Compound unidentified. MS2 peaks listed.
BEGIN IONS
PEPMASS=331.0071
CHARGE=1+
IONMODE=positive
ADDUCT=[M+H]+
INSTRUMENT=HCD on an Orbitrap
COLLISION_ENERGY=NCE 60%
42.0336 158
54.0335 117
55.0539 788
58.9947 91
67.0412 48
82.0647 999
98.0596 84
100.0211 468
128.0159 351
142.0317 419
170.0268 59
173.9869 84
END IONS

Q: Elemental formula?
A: C13H12Cl2N2O2S
Q: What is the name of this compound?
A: N-(2,4-dichlorophenyl)-2-[(4,5-dimethyl-1,3-oxazol-2-yl)sulfanyl]acetamide
Q: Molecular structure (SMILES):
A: Cc1nc(SCC(=O)Nc2ccc(Cl)cc2Cl)oc1C
